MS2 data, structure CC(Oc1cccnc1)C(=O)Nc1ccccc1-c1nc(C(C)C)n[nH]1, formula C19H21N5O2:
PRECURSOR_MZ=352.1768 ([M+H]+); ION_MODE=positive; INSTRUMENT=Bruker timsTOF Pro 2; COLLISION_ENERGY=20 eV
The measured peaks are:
96.045   13 <C5H6NO+>,
122.061   2 <C7H8NO+>,
203.130   13 <C11H15N4+>,
229.146   39 <C13H17N4+>,
239.131   6 <C14H15N4+>,
257.140   100 <C14H17N4O+>,
352.177   98 <C19H22N5O2+>
Ion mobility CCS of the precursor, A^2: 181.0
